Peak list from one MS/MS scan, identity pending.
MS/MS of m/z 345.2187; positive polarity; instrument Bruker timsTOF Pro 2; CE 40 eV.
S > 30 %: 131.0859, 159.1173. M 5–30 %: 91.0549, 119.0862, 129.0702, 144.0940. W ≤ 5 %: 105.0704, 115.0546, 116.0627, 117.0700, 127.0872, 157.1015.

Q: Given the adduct [M+H]+, what is the neutral mass? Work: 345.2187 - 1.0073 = 344.2114 Da.
A 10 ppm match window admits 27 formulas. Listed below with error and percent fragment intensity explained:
C18H25FN6 -3.0 ppm, 99%
C20H28N2O3 +4.2 ppm, 100%
C15H26F2N6O -6.4 ppm, 97%
C25H28O -7.5 ppm, 99%
Equally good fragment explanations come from C20H28N2O3 and C25H28O. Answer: C20H28N2O3, with +4.2 ppm error and RDBE 8.
Diagnostic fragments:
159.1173 C12H15+, loss of C8H14N2O3
144.0940 C11H12+, loss of C9H17N2O3
131.0859 C10H11+, loss of C10H18N2O3
129.0702 C10H9+, loss of C10H20N2O3
119.0862 C9H11+, loss of C11H18N2O3
105.0704 C8H9+, loss of C12H20N2O3
91.0549 C7H7+, loss of C13H22N2O3
Give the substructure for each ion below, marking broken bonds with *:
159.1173 *C1(c2cc(C)cc(C)c2)CCC1
105.0704 *c1cc(C)cc(C)c1
Conclusion: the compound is COC(=O)N1CCCN(C(=O)C2(c3cc(C)cc(C)c3)CCC2)CC1, formula C20H28N2O3.
